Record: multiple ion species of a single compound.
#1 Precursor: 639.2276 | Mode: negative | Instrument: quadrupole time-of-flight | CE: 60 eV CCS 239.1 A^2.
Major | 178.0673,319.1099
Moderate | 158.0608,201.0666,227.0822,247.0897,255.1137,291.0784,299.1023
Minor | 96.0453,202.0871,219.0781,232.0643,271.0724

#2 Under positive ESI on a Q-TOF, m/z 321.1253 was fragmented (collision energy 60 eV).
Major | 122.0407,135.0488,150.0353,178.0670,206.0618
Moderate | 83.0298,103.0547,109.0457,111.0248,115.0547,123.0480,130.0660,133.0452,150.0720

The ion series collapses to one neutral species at 320.1174 from 639.2276 as [2M-H]-; 320.1180 from 321.1253 as [M+H]+.
formula	C16H17FN2O4
fragments	from the [2M-H]- precursor, 319.1099 C16H16FN2O4-; 255.1137 C15H15N2O2-; 227.0822 C13H11N2O2-; 201.0666 C11H9N2O2-; 178.0673 C10H9FNO-
smiles	O=C(NC1(C(=O)O)CCC1)c1cc(N2CCCC2=O)ccc1F
